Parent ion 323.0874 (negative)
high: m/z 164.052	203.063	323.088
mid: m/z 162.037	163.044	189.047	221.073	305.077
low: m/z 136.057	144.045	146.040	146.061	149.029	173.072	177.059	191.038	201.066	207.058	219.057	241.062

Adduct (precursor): [M-H]-. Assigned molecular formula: C15H17FN2O3S. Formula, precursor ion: C15H16FN2O3S-. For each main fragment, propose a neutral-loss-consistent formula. 305.077 C15H14FN2O2S-; 221.073 C11H10FN2O2-; 203.063 C11H8FN2O-; 201.066 C11H9N2O2-; 189.047 C10H6FN2O-; 173.072 C10H9N2O-; 164.052 C9H7FNO-; 162.037 C9H5FNO-. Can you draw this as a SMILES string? O=C1CCc2cc(C(=O)NCC3(O)CCSC3)c(F)cc2N1. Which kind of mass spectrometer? Bruker timsTOF Pro 2. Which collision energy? 40 eV. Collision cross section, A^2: 179.7.
